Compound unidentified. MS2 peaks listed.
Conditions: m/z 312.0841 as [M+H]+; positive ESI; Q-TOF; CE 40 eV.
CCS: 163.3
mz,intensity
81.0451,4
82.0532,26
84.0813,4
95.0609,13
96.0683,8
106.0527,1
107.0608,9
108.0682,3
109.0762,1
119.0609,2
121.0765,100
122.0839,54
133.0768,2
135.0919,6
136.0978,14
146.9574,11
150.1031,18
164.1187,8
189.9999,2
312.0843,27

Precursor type [M+H]+; M(neutral) = 312.0841 - 1.0073 = 311.0768 Da.
Candidates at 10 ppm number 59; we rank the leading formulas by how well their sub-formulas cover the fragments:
C9H14FN3O8 +1.1 ppm, 95%
C10H18FN3O3S2 -1.7 ppm, 95%
C13H17N3O2S2 +1.9 ppm, 95%
C12H17Cl2F2N3 +0.2 ppm, 94%
Fragments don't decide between C13H17N3O2S2 and C9H14FN3O8 here. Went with C13H17N3O2S2 (+1.9 ppm, RDBE 7).
How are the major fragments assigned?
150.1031 C8H12N3+, loss of C5H6O2S2
146.9574 C4H3O2S2+, loss of C9H15N3
136.0978 C8H12N2+, loss of C5H6NO2S2
122.0839 C7H10N2+, loss of C6H8NO2S2
121.0765 C7H9N2+, loss of C6H9NO2S2
107.0608 C6H7N2+, loss of C7H11NO2S2
96.0683 C5H8N2+, loss of C8H10NO2S2
95.0609 C5H7N2+, loss of C8H11NO2S2
82.0532 C4H6N2+, loss of C9H12NO2S2
Which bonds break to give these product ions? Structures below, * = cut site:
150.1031 *N(*)CC1CCc2nccn2C1
146.9574 *S(=O)(=O)c1cccs1
136.0978 *CC1CCc2nccn2C1
122.0839 *C1CCc2nccn2C1
Answer: C13H17N3O2S2, CN(CC1CCc2nccn2C1)S(=O)(=O)c1cccs1
Because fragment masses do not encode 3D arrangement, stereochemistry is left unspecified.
